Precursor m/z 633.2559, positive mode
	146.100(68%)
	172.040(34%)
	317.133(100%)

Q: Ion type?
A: [2M+H]+
Q: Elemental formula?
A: C17H20N2O2S
Q: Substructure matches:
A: amide; thioether; benzene ring; pyridine
Q: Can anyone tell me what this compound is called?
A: 3-[2-(propan-2-yl)thiomorpholine-4-carbonyl]-1,4-dihydroquinolin-4-one
Q: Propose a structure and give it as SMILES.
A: CC(C)C1CN(C(=O)c2c[nH]c3ccccc3c2=O)CCS1
Q: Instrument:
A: Bruker timsTOF Pro 2
Q: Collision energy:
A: 40 eV
Q: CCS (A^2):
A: 245.8
